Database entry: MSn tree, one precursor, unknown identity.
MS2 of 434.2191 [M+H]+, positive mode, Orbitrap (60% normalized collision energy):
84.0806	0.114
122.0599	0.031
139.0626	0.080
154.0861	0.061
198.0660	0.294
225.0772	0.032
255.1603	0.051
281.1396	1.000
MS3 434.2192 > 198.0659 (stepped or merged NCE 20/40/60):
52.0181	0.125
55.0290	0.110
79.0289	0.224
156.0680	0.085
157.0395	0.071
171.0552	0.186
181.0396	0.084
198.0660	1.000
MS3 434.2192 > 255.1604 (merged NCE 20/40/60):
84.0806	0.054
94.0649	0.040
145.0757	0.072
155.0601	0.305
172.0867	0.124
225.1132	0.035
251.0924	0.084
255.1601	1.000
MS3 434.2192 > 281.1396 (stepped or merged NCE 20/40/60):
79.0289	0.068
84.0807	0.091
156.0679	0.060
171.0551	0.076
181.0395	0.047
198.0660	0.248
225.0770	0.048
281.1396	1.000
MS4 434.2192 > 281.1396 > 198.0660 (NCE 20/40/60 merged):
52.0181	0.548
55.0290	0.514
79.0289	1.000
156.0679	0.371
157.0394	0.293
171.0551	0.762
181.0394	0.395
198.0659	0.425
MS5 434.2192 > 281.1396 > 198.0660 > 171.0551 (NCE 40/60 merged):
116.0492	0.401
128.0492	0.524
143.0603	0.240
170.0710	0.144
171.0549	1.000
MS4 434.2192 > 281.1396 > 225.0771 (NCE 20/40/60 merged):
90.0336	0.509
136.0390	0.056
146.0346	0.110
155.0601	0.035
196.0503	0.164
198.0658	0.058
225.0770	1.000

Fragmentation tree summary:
C24H28N5O3+ -(C13H20N2O2)-> C11H8N3O+
C24H28N5O3+ -(C9H9NO3)-> C15H19N4+
C24H28N5O3+ -(C8H11NO2)-> C16H17N4O+ -(C5H9N)-> C11H8N3O+ -(CHN)-> C10H7N2O+
C24H28N5O3+ -(C8H11NO2)-> C16H17N4O+ -(C4H8)-> C12H9N4O+
FORMULA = C24H27N5O3
NAME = 3-(2,4-DIMETHOXYPHENYL)-1-{3-[6-(PIPERIDIN-1-YL)PYRIDAZIN-3-YL]PHENYL}UREA
SMILES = COc1ccc(NC(=O)Nc2cccc(-c3ccc(N4CCCCC4)nn3)c2)c(OC)c1
